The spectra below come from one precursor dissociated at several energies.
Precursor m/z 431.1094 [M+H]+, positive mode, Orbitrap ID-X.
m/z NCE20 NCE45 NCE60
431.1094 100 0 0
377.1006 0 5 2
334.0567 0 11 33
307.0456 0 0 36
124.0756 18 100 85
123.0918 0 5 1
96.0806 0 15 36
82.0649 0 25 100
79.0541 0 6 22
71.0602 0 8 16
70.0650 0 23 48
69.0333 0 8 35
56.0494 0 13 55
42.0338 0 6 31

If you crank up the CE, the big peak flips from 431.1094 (C21H18ClF2N4O2+) to 82.0649 (C5H8N+).
Fragments	334.0567 C16H11ClF2N3O+, 124.0756 C7H10NO+, 96.0806 C6H10N+, 82.0649 C5H8N+, 70.0650 C4H8N+, 69.0333 C4H5O+, 56.0494 C3H6N+, 42.0338 C2H4N+
Formula	C21H17ClF2N4O2
Smiles	C=CC(=O)N1CCN(c2ncnc3c(F)c(-c4c(O)cccc4F)c(Cl)cc23)CC1
